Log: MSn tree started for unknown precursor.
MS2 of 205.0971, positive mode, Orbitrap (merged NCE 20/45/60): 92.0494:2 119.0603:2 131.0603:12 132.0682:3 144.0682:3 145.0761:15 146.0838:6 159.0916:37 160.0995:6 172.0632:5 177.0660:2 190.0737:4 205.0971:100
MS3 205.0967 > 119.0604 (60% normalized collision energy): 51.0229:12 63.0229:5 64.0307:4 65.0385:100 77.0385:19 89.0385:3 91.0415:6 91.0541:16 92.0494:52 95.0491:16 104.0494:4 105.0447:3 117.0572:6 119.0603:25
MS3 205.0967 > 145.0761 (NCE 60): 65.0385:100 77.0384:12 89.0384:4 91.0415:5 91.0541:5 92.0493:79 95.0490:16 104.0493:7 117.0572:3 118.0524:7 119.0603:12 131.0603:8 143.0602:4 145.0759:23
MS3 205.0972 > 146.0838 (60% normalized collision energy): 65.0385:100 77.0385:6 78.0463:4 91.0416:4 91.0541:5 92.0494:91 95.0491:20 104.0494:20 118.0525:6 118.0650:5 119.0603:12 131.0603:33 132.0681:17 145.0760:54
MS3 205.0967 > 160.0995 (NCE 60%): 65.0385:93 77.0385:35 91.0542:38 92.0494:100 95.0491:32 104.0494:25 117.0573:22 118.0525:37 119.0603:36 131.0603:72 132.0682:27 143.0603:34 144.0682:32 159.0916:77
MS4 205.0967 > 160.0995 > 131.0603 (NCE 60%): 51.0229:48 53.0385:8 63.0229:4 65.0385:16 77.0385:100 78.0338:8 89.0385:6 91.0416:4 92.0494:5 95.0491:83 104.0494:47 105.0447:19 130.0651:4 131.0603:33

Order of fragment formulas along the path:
C11H13N2O2+ -(C4H6O2)-> C7H7N2+
C11H13N2O2+ -(C2H4O2)-> C9H9N2+
C11H13N2O2+ -(C2H3O2)-> C9H10N2+
C11H13N2O2+ -(CHO2)-> C10H12N2+ -(C2H5)-> C8H7N2+
1. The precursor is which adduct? [M+H]+
2. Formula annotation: C11H12N2O2
3. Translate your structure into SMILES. CCc1nc2ccccc2n1CC(=O)O
